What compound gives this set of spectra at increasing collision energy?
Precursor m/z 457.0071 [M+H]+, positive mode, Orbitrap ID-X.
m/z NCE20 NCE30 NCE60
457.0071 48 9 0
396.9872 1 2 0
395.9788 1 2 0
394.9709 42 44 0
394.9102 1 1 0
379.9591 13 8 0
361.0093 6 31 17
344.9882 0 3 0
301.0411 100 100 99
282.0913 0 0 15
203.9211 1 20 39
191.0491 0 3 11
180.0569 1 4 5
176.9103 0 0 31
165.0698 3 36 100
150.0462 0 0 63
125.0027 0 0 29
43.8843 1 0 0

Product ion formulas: 394.9709 C15H10BrClFN4O+; 379.9591 C15H9BrClFN3O+; 361.0093 C15H11BrFN4O+; 203.9211 C6H4BrClN+. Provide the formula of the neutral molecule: C17H15BrClFN4O3. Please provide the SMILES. Cn1cnc2c(F)c(Nc3ccc(Br)cc3Cl)c(C(=O)NOCCO)cc21. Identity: Selumetinib.
